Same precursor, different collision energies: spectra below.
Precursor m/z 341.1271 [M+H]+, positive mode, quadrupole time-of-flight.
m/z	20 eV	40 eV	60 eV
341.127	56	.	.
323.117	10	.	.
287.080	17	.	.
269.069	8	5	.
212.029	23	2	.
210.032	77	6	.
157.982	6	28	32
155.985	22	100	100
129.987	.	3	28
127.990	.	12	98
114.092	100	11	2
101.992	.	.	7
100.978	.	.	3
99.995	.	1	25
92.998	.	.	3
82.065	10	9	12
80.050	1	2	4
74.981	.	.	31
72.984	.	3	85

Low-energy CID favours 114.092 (C6H12NO+), whereas high-energy CID favours 155.985 (C6H3ClNO2+).
Q: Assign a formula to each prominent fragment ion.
287.080 C12H16ClN2O4+; 210.032 C10H9ClNO2+; 155.985 C6H3ClNO2+; 127.990 C5H3ClNO+; 114.092 C6H12NO+; 99.995 C4H3ClN+; 82.065 C5H8N+
Based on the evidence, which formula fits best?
C16H21ClN2O4
Any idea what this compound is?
[(2S,4S)-1-[5-chloro-6-(cyclopropylmethoxy)pyridine-3-carbonyl]-4-methoxypyrrolidin-2-yl]methanol
Any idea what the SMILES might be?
O(CC1CC1)c1ncc(C(=O)N2CC(OC)CC2CO)cc1Cl
